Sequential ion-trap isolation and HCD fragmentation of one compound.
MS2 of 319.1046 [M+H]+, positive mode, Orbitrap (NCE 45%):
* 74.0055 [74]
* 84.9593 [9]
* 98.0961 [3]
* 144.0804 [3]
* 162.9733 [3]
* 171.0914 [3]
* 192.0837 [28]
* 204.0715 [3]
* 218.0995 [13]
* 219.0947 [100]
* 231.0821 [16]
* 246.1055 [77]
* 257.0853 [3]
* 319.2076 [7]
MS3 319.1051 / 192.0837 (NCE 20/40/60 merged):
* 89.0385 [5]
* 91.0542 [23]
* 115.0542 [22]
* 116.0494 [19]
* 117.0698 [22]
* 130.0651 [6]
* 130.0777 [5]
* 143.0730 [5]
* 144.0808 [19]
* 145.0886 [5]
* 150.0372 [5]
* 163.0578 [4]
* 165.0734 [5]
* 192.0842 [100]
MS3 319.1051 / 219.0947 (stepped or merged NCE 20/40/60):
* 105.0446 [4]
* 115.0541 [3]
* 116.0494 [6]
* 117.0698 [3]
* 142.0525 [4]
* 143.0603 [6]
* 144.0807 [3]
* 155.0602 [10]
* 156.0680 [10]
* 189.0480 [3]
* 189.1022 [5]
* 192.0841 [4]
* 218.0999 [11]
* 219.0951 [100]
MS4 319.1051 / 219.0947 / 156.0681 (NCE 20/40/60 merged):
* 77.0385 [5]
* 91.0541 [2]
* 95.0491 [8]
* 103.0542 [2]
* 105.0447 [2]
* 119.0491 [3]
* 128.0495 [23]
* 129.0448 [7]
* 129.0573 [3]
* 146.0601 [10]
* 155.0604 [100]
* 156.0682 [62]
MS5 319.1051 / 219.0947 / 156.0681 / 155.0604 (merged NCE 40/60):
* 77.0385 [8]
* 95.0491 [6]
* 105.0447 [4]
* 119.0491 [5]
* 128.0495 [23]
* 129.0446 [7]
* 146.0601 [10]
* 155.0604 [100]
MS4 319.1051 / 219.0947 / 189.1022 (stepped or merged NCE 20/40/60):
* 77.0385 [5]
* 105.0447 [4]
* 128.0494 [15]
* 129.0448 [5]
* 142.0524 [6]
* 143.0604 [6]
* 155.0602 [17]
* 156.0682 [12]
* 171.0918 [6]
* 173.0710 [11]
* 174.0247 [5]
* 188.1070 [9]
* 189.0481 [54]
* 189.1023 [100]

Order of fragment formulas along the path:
C15H19N4S2+, minus C4H5N3S gives C11H14NS+
Give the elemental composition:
C15H18N4S2
SMILES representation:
CSc1nncc(-c2cc3c(c(SC)n2)CCCCC3)n1
